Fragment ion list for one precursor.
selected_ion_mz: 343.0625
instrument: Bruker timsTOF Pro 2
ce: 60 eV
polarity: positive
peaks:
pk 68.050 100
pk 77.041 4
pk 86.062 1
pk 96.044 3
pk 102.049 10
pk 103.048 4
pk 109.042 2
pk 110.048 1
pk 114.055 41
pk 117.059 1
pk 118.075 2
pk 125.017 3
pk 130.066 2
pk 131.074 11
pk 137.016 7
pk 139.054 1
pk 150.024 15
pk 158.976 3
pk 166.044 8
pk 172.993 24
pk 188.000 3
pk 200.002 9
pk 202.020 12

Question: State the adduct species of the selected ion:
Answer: [M+H]+
Question: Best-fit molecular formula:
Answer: C15H16Cl2N2O3
Question: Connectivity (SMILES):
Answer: N1(C(=O)C2CCC(C(=O)O)N2)CCc2c(ccc(Cl)c2Cl)C1
